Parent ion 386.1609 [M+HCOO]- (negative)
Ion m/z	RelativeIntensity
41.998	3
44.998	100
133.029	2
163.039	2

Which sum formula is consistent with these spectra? C20H23NO4
Fragment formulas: 44.998 CHO2-
Unsaturation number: 10
Does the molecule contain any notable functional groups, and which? amide, alcohol, benzene ring
Identify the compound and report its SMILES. CCC(C(=O)NCCC(O)c1ccc2c(c1)OCO2)c1ccccc1
Instrument: Orbitrap ID-X
Which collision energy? NCE 60%
